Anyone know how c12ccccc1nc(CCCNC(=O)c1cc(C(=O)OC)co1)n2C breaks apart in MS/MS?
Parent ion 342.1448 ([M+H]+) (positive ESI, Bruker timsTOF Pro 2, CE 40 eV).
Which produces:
big peaks: 173.1082
mid-size peaks: 145.0769 153.0194 171.0925 342.1453
small peaks: 133.0770 324.1349
Collision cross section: 185.8
